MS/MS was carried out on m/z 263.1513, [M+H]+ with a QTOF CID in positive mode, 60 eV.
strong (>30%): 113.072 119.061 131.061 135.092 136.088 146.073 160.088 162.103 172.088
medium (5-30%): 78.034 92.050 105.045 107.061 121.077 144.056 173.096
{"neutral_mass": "262.1430", "precursor_ion": "C13H19N4O2+", "fragments": "172.088 C10H10N3+; 162.103 C9H12N3+; 160.088 C9H10N3+; 146.073 C8H8N3+; 136.088 C7H10N3+; 135.092 C8H11N2+; 119.061 C7H7N2+; 113.072 C5H9N2O+", "formula": "C13H18N4O2", "rdbe": "7", "groups": "amide, lactam, pyridine, piperazine", "smiles": "CN(C)C(=O)c1cc(N2CCN(C)C(=O)C2)ccn1"}
